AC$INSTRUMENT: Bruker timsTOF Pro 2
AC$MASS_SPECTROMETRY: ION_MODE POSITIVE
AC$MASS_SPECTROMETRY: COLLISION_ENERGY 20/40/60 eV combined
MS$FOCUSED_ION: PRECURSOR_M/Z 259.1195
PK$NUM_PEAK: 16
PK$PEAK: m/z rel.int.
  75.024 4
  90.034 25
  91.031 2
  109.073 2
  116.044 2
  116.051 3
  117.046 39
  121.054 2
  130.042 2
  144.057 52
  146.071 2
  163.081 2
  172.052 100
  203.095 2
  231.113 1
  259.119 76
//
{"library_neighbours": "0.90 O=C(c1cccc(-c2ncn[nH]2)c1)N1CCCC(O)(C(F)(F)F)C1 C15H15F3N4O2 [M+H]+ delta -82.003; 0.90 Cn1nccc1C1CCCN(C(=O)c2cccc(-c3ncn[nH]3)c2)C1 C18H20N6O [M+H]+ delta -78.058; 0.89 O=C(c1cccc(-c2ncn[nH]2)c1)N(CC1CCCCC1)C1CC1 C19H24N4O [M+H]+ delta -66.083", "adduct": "[M+H-CH3OH]+", "formula": "C14H18N4O3", "fragments": "172.052 C9H6N3O+; 144.057 C8H6N3+; 75.024 C6H3+", "groups": "amide; alcohol; methoxy; benzene ring", "smiles": "C(=O)(c1ccc(-c2ncn[nH]2)cc1)N(C)CC(O)COC", "name": "N-(2-hydroxy-3-methoxypropyl)-N-methyl-4-(1H-1,2,4-triazol-5-yl)benzamide"}
